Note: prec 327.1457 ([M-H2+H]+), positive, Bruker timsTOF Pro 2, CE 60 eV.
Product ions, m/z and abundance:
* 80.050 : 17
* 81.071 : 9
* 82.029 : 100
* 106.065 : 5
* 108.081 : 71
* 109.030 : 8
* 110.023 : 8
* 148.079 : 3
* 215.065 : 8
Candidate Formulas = C17H20N4O3 (+1.6 ppm), C11H22F2N4O5 (-5.3 ppm), C14H26F2O4S (+6.4 ppm), C17H25FO3S (+9.8 ppm); 44 CHNOPSFCl formulas within 10 ppm
Formula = C17H20N4O3
Fragments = 110.023 C5H4NO2+, 108.081 C7H10N+, 106.065 C7H8N+, 82.029 C4H4NO+, 81.071 C6H9+
Smiles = n1nc(C2CC2)oc1C12CCCC1CN(C(=O)c1conc1C)C2
